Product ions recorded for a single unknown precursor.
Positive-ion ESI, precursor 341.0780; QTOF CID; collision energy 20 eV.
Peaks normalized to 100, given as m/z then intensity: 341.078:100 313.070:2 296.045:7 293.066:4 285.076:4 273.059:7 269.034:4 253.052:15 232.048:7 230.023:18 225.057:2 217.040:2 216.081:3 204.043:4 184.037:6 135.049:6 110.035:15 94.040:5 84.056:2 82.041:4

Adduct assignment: [M+H]+. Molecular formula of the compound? C13H8F4N6O. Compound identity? 1-(3-fluorophenyl)-N-(1H-pyrazol-4-yl)-5-(trifluoromethyl)-1H-1,2,3-triazole-4-carboxamide. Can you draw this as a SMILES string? FC(F)(F)c1c(C(=O)Nc2cn[nH]c2)nnn1-c1cccc(F)c1.
